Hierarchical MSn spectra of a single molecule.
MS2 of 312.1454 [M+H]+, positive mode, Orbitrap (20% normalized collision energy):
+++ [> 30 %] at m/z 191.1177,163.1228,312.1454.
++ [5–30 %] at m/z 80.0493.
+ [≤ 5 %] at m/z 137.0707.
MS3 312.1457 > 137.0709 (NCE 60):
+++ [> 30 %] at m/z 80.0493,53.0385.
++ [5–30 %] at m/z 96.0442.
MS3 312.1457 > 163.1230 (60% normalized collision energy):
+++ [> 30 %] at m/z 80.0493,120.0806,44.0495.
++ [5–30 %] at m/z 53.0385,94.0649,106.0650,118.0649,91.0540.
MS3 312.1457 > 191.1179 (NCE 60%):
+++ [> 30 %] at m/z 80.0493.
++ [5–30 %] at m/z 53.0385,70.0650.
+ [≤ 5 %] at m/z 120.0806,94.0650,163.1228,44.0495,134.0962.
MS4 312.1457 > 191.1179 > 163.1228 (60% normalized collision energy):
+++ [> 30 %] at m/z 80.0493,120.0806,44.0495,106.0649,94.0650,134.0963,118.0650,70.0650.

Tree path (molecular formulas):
C16H18N5O2+ -(C9H9N3O)-> C7H9N2O+
C16H18N5O2+ -(C6H3N3O2)-> C10H15N2+
C16H18N5O2+ -(C5H3N3O)-> C11H15N2O+ -(CO)-> C10H15N2+
1. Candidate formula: C16H17N5O2
2. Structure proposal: O(c1nccnc1C#N)C1CCCN(C(=O)Cn2cccc2)C1
